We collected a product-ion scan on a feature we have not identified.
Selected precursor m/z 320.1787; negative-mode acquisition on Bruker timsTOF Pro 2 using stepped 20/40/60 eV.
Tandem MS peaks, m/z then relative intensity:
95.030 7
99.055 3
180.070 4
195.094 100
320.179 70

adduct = [M-H]-
neutral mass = 321.1853
formula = C17H24FN3O2
rdbe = 7
groups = amide, tertiary amine, benzene ring, pyrrolidine, aryl fluoride
name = N-[1-(4-fluorophenyl)ethyl]-2-[2-(2-methylpyrrolidin-1-yl)acetamido]acetamide
smiles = CC(NC(=O)CNC(=O)CN1CCCC1C)c1ccc(F)cc1
